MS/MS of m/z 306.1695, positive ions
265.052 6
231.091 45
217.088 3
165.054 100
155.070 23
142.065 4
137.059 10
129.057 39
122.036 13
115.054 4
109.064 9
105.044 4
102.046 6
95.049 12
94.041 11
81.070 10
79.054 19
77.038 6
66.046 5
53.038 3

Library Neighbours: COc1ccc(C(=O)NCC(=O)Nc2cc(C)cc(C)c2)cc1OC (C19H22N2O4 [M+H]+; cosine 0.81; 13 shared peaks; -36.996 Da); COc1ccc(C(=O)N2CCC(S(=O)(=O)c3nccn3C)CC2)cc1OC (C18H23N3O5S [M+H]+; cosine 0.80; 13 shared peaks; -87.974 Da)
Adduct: [M+H]+
Candidate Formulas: C17H23NO4 (-1.6 ppm), C11H24N5O3P (+1.8 ppm), C10H23N7O2S (-3.8 ppm); 9 CHNOPSFCl formulas within 5 ppm
Formula: C17H23NO4
Fragments: 165.054 C9H9O3+; 137.059 C8H9O2+; 129.057 C9H7N+; 122.036 C7H6O2+; 95.049 C6H7O+; 94.041 C6H6O+; 81.070 C6H9+; 79.054 C6H7+
Rdbe: 7
Instrument: Orbitrap ID-X
Collision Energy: NCE 60%
